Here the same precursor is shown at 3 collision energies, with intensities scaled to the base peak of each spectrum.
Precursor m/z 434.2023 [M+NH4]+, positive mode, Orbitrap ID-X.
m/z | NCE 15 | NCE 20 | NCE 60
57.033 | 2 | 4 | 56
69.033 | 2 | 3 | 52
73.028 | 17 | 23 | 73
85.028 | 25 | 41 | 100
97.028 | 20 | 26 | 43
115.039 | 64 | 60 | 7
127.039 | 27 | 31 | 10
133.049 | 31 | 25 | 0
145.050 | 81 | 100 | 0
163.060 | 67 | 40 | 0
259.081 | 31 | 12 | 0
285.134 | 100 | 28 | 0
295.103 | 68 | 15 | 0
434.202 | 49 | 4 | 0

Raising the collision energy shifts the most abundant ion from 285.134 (C14H21O6+) to 85.028 (C4H5O2+).
Major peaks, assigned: 295.103 C11H19O9+; 285.134 C14H21O6+; 259.081 C11H15O7+; 163.060 C6H11O5+; 145.050 C6H9O4+; 133.049 C5H9O4+; 127.039 C6H7O3+; 115.039 C5H7O3+
What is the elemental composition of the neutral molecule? C19H28O10
Chemotaxonomic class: Carbohydrates and carbohydrate conjugates
What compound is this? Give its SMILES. OCC1OC(OCCc2ccccc2)C(OC2OCC(O)C(O)C2O)C(O)C1O
